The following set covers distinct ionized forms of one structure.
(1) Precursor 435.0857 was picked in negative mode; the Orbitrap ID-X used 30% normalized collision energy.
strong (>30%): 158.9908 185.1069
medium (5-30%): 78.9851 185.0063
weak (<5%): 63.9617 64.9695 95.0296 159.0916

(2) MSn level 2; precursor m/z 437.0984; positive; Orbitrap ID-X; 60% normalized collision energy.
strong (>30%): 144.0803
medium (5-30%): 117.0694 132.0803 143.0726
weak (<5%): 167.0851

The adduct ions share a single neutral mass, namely 436.0930 from 435.0857 as [M-H]-, 436.0911 from 437.0984 as [M+H]+.
1. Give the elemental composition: C20H21FN2O4S2
2. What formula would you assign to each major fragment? from the [M+H]+ precursor, 144.0803 C10H10N+; 143.0726 C10H9N+; 132.0803 C9H10N+
3. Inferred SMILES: O=S(=O)(c1ccc(F)cc1)C1CS(=O)(=O)CC1NCCc1c[nH]c2ccccc12
